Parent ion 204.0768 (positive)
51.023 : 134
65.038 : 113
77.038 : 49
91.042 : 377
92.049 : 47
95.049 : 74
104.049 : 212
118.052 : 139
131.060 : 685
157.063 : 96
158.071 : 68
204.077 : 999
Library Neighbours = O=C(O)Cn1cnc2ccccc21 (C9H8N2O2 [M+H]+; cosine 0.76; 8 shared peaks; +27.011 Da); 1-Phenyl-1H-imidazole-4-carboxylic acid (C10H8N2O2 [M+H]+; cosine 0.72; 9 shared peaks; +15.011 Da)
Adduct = [M+H]+
Formula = C10H9N3O2
Smiles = O=C(O)c1cc2nccc(C3CC3)n2n1
Instrument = Orbitrap ID-X, MSn scans merged into one pseudo-MS2
Collision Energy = merged NCE 20/40/45/60
